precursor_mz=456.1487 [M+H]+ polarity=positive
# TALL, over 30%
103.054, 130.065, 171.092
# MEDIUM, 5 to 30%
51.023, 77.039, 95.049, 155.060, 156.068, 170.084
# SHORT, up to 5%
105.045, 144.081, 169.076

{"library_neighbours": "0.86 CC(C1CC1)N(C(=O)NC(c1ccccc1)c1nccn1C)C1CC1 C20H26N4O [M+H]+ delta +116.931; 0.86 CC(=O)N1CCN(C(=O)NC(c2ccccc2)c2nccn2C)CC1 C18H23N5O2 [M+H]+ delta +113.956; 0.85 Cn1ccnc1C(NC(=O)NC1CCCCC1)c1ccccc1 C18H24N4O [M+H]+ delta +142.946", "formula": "C25H21N5O2S", "fragments": "171.092 C11H11N2+, 170.084 C11H10N2+, 156.068 C10H8N2+, 155.060 C10H7N2+, 77.039 C6H5+", "groups": "amide; benzene ring; imidazole; thiazole; pyrimidine", "smiles": "N(C(=O)c1cnc2sc(Cc3ccccc3)cn2c1=O)C(c1ccccc1)c1nccn1C", "instrument": "Orbitrap ID-X, MSn scans merged into one pseudo-MS2", "collision_energy": "merged NCE 20/30/40/60"}
